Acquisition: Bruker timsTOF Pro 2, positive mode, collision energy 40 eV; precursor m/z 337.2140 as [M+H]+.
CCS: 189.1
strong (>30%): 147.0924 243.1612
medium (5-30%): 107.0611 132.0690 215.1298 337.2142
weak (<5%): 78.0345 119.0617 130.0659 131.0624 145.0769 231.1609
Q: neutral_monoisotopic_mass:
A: 336.2062
Q: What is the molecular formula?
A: C19H24N6
Q: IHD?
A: 11
Q: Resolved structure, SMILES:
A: CC(C)(C)c1cc2c(NC3CCN(c4ccccn4)C3)nccn2n1
